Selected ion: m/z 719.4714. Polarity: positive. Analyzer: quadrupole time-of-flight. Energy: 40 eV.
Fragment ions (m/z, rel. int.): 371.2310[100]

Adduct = [2M+Na]+
Formula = C20H32N2O3
